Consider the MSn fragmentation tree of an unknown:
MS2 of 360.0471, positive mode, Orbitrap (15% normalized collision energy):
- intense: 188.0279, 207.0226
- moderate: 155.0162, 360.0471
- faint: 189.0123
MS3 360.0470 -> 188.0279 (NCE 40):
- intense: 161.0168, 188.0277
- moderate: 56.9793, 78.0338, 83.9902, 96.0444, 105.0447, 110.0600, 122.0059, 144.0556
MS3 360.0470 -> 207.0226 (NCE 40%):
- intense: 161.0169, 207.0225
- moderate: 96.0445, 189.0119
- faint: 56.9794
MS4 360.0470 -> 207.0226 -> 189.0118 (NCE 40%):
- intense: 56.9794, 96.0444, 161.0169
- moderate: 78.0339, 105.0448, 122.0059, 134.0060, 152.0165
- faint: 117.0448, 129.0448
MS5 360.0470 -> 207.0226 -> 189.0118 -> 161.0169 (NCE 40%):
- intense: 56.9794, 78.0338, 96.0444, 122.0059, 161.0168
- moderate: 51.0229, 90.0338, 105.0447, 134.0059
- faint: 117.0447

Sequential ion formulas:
C16H14N3O3S2+ -(C7H8O3S)-> C9H6N3S+
- Precursor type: [M+H]+
- Formula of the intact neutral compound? C16H13N3O3S2
- SMILES: Cc1ccc(S(=O)(=O)NC(=O)c2csc(-c3ccccn3)n2)cc1
